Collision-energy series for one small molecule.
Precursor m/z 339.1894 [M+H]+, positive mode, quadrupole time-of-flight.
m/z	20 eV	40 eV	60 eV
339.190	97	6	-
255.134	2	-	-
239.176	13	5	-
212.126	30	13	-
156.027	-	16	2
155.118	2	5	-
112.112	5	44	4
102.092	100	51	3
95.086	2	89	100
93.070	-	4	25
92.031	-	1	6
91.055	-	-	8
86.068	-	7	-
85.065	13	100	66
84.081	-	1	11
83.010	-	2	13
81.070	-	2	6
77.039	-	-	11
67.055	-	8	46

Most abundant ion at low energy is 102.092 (C5H12NO+); at high energy it is 95.086 (C7H11+).
Top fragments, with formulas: 239.176 C13H23N2O2+, 212.126 C9H17F3NO+, 112.112 C7H14N+, 102.092 C5H12NO+, 95.086 C7H11+, 93.070 C7H9+, 85.065 C5H9O+, 84.081 C5H10N+. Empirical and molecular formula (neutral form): C15H25F3N2O3. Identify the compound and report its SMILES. C1CCCC(CNC(=O)NC2(C)CCOC2)C1OCC(F)(F)F.
